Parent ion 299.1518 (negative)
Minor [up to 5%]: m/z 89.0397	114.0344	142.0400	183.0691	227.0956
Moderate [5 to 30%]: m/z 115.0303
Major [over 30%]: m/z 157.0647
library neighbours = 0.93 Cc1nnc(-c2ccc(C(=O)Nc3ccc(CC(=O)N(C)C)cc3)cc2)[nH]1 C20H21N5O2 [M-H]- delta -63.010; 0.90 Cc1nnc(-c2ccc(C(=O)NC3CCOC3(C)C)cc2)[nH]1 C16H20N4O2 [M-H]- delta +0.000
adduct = [M-H]-
neutral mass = 300.1586
formula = C16H20N4O2
fragments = 227.0956 C12H11N4O-; 183.0691 C10H7N4-; 157.0647 C11H9O-
smiles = CCOC1CC(NC(=O)c2ccc(-c3nnc(C)[nH]3)cc2)C1
instrument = Bruker timsTOF Pro 2
collision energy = 60 eV
ccs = 188.5
